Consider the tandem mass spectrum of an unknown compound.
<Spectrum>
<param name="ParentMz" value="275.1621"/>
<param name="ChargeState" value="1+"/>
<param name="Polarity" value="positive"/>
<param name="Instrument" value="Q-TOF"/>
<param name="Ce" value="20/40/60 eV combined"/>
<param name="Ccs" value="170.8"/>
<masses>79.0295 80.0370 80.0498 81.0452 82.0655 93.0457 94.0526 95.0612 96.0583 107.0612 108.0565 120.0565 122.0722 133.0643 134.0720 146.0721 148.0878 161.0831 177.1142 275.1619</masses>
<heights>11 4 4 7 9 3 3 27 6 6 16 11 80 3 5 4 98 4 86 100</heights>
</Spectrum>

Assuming [M+H]+, what neutral mass results? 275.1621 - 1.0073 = 274.1548 Da.
Got 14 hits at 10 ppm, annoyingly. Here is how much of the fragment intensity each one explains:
C10H19FN6O2 -1.9 ppm, 46%
C13H18N6O +2.2 ppm, 100%
C11H23N4O2P -3.8 ppm, 46%
The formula C13H18N6O best accounts for the observed fragments, at +2.2 ppm and RDBE 8.
Key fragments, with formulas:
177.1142 C9H13N4+, loss of C4H6N2O
148.0878 C8H10N3+, loss of C5H9N3O
122.0722 C6H8N3+, loss of C7H11N3O
120.0565 C6H6N3+, loss of C7H13N3O
108.0565 C5H6N3+, loss of C8H13N3O
95.0612 C5H7N2+, loss of C8H12N4O
82.0655 C5H8N+, loss of C8H11N5O
81.0452 C4H5N2+, loss of C9H14N4O
79.0295 C4H3N2+, loss of C9H16N4O
Fragment-to-structure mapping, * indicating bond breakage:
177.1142 *CN1CCN(c2ccncn2)CC1
148.0878 *CCN(CC*)c1ccncn1
95.0612 *CN1CCN(*)CC1
81.0452 *c1ccncn1
These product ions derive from CCc1nc(CN2CCN(c3ccncn3)CC2)no1, molecular formula C13H18N6O.
